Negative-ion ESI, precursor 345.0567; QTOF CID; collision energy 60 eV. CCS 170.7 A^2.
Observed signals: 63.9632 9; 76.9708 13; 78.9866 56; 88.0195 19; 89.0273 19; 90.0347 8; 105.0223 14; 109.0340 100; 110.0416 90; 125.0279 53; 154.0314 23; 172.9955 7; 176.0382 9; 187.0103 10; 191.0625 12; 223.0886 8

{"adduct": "[M-H]-", "formula": "C13H15FN2O6S", "smiles": "CS(=O)(=O)Nc1cc(C(=O)N2CCOCC2C(=O)O)ccc1F"}
